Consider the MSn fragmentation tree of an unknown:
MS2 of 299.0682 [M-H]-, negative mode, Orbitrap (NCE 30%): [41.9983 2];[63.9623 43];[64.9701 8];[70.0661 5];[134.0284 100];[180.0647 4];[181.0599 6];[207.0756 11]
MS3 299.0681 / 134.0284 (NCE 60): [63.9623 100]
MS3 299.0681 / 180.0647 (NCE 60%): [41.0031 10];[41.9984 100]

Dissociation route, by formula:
C10H14F3N2O3S-, minus C6H6F3NO gives C4H8NO2S-
C10H14F3N2O3S-, minus C3H5NO2S gives C7H9F3NO-
Q: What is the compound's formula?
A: C10H15F3N2O3S
Q: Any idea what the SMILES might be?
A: O=C(NCC1(C(F)(F)F)CC1)N1CCS(=O)(=O)CC1
